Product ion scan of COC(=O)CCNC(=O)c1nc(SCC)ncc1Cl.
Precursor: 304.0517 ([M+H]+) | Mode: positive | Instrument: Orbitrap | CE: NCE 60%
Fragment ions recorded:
strong (>30%): 55.0175 [C3H3O+] 144.9619 [C4H2ClN2S+]
medium (5-30%): 87.0436 [C4H7O2+] 172.9935 [C6H6ClN2S+] 218.0151 [C7H9ClN3OS+] 218.9992
weak (<5%): 62.0181 [C2H6S+] 79.0208 162.9725 190.9676 201.9839 [C6H5ClN3OS+]
